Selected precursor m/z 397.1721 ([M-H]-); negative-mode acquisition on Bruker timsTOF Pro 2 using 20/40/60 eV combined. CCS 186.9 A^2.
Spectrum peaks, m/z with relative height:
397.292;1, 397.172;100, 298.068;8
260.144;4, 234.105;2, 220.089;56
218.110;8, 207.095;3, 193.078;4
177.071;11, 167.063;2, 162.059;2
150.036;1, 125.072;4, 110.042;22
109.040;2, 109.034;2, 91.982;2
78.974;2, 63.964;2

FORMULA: C18H27FN4O3S
SMILES: O=C(CN1CCN(S(=O)(=O)N2CCCCCC2)CC1)Nc1cccc(F)c1
